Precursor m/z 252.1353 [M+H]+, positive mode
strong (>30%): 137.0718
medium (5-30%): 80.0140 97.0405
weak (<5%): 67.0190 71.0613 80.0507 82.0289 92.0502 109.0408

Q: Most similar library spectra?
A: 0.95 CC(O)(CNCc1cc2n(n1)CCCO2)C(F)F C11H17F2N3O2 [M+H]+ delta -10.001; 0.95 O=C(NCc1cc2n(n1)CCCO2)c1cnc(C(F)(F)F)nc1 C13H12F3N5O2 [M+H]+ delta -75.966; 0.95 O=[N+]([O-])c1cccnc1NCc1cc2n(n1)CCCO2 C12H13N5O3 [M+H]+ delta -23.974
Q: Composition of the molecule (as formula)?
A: C12H17N3O3
Q: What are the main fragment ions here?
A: 137.0718 C7H9N2O+, 97.0405 C4H5N2O+, 80.0140 C4H2NO+
Q: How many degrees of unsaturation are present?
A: 6
Q: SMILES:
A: c1(CNC(=O)C2CCOC2)cc2n(n1)CCCO2
Q: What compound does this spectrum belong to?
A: (3S)-N-({5H,6H,7H-pyrazolo[3,2-b][1,3]oxazin-2-yl}methyl)oxolane-3-carboxamide
Q: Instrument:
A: Bruker timsTOF Pro 2
Q: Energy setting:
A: 60 eV
